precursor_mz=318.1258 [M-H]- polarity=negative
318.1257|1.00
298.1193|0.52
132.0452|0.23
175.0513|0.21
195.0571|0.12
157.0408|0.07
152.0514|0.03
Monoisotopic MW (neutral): 319.1332. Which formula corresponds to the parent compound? C16H18FN3O3. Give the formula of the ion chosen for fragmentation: C16H17FN3O3-. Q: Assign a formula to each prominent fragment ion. 298.1193 C16H16N3O3-; 195.0571 C9H8FN2O2-; 175.0513 C9H7N2O2-; 157.0408 C9H5N2O-; 132.0452 C8H6NO-. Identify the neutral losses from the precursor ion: FH (hydrogen fluoride) to 298.1193. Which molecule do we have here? N-(1-cyclopropyl-5-oxopyrrolidin-3-yl)-4-acetamido-3-fluorobenzamide. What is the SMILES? CC(=O)Nc1ccc(C(=O)NC2CC(=O)N(C3CC3)C2)cc1F. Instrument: Bruker timsTOF Pro 2. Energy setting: 20/40/60 eV combined. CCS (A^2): 183.7.
